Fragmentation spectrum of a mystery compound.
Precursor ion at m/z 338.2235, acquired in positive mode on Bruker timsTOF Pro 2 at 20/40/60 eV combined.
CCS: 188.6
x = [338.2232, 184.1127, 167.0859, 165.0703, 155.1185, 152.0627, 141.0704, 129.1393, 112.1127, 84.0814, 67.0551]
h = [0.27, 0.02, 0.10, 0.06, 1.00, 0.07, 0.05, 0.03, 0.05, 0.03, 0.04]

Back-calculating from [M+H]+, 338.2235 - 1.0073 yields a neutral mass of 337.2162 Da.
17 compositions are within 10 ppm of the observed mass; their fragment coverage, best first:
C21H27N3O +2.4 ppm, 97%
C11H25F2N9O +3.6 ppm, 89%
C18H28FN3O2 -1.0 ppm, 81%
C10H27N9O4 -7.0 ppm, 76%
Assigned: C21H27N3O; ppm error +2.4; rings + double bonds 10.
Proposed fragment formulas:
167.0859 C13H11+, loss of C8H17N3O
165.0703 C13H9+, loss of C8H19N3O
155.1185 C8H15N2O+, loss of C13H13N
152.0627 C12H8+, loss of C9H20N3O
141.0704 C11H9+, loss of C10H19N3O
Fragment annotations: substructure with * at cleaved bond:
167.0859 *C1CC1c1ccc2ccccc2c1
165.0703 *C1CC1c1ccc2ccccc2c1
155.1185 *C(=O)NCC1CC(N(C)C)C1
152.0627 *CC(*)c1ccc2ccccc2c1
Hence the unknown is CN(C)C1CC(CNC(=O)NC2CC2c2ccc3ccccc3c2)C1, corresponding to C21H27N3O.
